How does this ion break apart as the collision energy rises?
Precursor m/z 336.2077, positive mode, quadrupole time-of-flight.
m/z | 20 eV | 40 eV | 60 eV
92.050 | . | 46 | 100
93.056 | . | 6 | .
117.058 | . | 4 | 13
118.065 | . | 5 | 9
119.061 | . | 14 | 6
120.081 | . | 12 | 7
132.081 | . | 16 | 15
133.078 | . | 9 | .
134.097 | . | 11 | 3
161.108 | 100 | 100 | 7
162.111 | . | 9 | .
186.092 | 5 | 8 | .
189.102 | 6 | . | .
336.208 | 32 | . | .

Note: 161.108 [C10H13N2+] is the top peak at low CE, replaced by 92.050 [C6H6N+] once the energy is high.
ADDUCT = [M+H]+
FRAGMENTS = 161.108 C10H13N2+; 134.097 C9H12N+; 132.081 C9H10N+; 120.081 C8H10N+; 119.061 C7H7N2+; 117.058 C8H7N+; 92.050 C6H6N+
FORMULA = C21H25N3O
SMILES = C(=O)(CN(Cc1ccccn1)C1CC1)N1c2ccccc2CCC1C
